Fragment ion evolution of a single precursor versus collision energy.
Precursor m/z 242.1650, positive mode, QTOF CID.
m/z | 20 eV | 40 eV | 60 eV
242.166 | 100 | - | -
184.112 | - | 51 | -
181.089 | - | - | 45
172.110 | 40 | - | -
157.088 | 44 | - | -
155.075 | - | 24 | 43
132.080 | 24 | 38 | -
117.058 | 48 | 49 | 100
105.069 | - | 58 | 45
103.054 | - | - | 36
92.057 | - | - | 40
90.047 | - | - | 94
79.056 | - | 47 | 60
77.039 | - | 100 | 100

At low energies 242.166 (C15H20N3+) dominates the spectrum; 77.039 (C6H5+) does so at high energies.
{"adduct": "[M+H-H2O]+", "fragments": "105.069 C8H9+, 103.054 C8H7+, 90.047 C7H6+, 77.039 C6H5+", "formula": "C15H21N3O", "name": "1-[1-(2,6-dimethylphenyl)-1H-1,2,3-triazol-4-yl]-2-methylbutan-2-ol", "smiles": "CCC(C)(O)Cc1cn(-c2c(C)cccc2C)nn1"}
